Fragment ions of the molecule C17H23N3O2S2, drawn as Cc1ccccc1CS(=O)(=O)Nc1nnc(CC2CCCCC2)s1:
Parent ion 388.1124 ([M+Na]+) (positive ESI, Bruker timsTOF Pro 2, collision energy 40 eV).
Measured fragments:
79.052 ... 4; 84.081 ... 12; 98.097 ... 9; 103.055 ... 36; 105.070 ... 100
186.100 ... 8; 190.100 ... 12; 209.164 ... 8; 219.087 ... 10; 220.110 ... 30
260.108 ... 4; 260.113 ... 4; 265.174 ... 38; 266.037 ... 21; 266.042 ... 5
275.163 ... 10
CCS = 200.0
